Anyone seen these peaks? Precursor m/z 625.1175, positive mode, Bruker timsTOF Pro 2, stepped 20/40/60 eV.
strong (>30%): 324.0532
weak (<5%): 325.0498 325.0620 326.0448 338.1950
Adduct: [2M+Na]+
Formula: C13H11N5O2S
